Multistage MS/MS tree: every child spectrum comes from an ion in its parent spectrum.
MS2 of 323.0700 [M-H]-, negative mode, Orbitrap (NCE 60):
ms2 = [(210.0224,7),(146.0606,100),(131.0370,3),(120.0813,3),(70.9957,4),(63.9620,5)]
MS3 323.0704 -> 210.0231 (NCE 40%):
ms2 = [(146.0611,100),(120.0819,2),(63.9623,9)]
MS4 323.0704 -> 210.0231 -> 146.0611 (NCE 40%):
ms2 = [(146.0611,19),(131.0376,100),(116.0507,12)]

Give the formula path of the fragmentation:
C14H15N2O5S- -(C5H7NO2)-> C9H8NO3S- -(O2S)-> C9H8NO-
Assigned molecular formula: C14H16N2O5S. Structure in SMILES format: CN1C(=O)Cc2cc(S(=O)(=O)N3CCCC3C(=O)O)ccc21.
